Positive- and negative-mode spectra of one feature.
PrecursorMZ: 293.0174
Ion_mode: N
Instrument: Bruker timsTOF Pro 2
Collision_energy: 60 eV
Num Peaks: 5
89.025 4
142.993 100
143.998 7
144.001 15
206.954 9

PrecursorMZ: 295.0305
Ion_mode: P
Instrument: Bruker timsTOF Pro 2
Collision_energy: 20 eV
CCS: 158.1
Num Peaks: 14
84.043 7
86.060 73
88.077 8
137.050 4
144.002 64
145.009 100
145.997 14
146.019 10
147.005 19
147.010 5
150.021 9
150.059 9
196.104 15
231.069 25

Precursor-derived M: 294.0247 from 293.0174 as [M-H]-; 294.0232 from 295.0305 as [M+H]+.
Formula: C10H12ClFN2O3S
Fragments: from the [M-H]- precursor, 144.001 C6H4ClFN-
Smiles: C1CN(S(=O)(=O)Nc2ccc(F)c(Cl)c2)CCO1
